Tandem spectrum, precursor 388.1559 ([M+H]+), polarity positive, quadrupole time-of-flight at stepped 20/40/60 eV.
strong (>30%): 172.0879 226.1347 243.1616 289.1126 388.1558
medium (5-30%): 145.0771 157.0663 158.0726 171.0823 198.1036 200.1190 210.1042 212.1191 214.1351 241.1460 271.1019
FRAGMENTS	289.1126 C14H17N4OS+, 243.1616 C14H19N4+, 241.1460 C14H17N4+, 226.1347 C14H16N3+, 214.1351 C13H16N3+, 212.1191 C13H14N3+, 172.0879 C10H10N3+, 145.0771 C9H9N2+
FORMULA	C17H21N7O2S
RDBE	11
SMILES	Cn1nncc1S(=O)(=O)N1Cc2cnn(-c3ccccn3)c2CC(C)(C)C1
